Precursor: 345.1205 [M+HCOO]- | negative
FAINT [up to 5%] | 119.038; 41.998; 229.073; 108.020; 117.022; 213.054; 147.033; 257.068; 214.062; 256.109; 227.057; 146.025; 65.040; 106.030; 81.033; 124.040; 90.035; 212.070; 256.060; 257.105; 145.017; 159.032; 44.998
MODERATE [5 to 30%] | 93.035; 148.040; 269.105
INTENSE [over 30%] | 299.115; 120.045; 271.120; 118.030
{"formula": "C15H16N4O3", "precursor_ion": "C16H17N4O5-", "rdbe": "10", "smiles": "CC(C)n1cc(NC(=O)c2ccc3c(c2)NC(=O)CO3)cn1", "instrument": "Orbitrap ID-X, MSn scans merged into one pseudo-MS2", "collision_energy": "NCE 15/20/40/60 merged"}
